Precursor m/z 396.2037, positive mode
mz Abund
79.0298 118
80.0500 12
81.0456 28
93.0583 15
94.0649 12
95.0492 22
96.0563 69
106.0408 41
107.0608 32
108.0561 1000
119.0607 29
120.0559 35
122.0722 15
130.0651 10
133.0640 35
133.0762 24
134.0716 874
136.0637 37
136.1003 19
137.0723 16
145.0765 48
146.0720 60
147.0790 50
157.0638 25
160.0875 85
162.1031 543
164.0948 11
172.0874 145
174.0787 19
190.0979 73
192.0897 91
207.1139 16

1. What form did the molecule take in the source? [M+H]+
2. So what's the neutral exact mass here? 395.1957
3. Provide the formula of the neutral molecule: C21H25N5O3
4. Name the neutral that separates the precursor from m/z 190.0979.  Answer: C11H14N2O2
5. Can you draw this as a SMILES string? COc1ccc(NC(=O)C2CCN(c3ncccn3)CC2)cc1N1CCCC1=O
6. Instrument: Bruker timsTOF Pro 2
7. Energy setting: 60 eV
8. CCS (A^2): 188.2
